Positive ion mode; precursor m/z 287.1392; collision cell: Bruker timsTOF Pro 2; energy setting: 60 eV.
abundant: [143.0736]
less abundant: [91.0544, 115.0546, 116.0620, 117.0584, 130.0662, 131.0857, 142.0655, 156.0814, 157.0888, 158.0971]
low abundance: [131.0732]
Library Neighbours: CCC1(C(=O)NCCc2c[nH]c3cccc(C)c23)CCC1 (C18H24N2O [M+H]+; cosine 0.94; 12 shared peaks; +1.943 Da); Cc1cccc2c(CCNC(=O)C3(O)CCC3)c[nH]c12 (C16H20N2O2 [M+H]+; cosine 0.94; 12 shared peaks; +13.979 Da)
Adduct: [M+H]+
Neutral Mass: 286.1317
Candidate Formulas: C16H18N2O3 (+0.6 ppm), C9H15FN8O2 (+6.0 ppm), C16H21ClF2 (+6.8 ppm); 31 CHNOPSFCl formulas within 10 ppm
Formula: C16H18N2O3
Fragments: 158.0971 C11H12N+, 143.0736 C10H9N+, 115.0546 C9H7+
Smiles: O=C(NCCc1c[nH]c2cc(C)ccc12)C1CC1C(=O)O
Name: 2-{[2-(6-methyl-1H-indol-3-yl)ethyl]carbamoyl}cyclopropane-1-carboxylic acid
